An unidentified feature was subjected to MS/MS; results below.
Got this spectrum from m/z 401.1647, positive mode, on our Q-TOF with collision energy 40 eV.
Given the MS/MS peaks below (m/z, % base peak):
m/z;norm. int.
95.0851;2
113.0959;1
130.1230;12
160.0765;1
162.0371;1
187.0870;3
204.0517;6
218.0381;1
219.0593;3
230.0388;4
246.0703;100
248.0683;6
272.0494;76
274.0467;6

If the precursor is [M+H]+, then M = 401.1647 - 1.0073 = 400.1574 Da.
Of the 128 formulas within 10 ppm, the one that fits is C20H24N4O3S (+1.3 ppm, RDBE 11).
Peak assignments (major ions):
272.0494 C13H10N3O2S+, loss of C7H15NO
246.0703 C12H12N3OS+, loss of C8H13NO2
230.0388 C11H8N3OS+, loss of C9H17NO2
130.1230 C7H16NO+, loss of C13H9N3O2S
Output: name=1-[4-(2-oxo-1,2,3,4-tetrahydroquinolin-6-yl)-1,3-thiazol-2-yl]-3-[1-(oxolan-3-yl)propan-2-yl]urea; formula=C20H24N4O3S; smiles=C1Cc2cc(-c3csc(NC(=O)NC(C)CC4CCOC4)n3)ccc2NC1=O
